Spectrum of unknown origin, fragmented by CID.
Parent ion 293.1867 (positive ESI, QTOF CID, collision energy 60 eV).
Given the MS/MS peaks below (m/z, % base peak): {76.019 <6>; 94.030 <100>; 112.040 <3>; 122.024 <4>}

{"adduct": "[M+H]+", "neutral_mass": "292.1787", "precursor_ion": "C16H25N2O3+", "fragments": "122.024 C6H4NO2+; 94.030 C5H4NO+; 76.019 C5H2N+", "formula": "C16H24N2O3", "rdbe": "6", "groups": "amide; alcohol; pyridine; piperidine", "smiles": "CC(C)Oc1ccc(C(=O)N2CCC(CO)CC2C)nc1"}
